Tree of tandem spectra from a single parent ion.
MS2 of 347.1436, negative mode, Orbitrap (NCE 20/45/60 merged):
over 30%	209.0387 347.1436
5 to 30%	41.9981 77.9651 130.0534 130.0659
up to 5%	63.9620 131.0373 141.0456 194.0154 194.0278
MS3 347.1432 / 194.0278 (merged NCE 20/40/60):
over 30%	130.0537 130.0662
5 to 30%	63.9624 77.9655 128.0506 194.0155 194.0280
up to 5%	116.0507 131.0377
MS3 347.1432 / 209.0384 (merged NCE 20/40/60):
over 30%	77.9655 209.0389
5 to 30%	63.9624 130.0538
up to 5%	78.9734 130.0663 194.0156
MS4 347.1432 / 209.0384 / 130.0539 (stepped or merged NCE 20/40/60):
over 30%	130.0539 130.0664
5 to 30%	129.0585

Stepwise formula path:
C18H23N2O3S-, minus C9H15NO gives C9H8NO2S-
C18H23N2O3S-, minus C9H14O gives C9H9N2O2S-
How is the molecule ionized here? [M-H]-. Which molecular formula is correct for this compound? C18H24N2O3S. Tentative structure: Cn1cc(S(=O)(=O)NC(=O)CCCC2CCCC2)c2ccccc21.
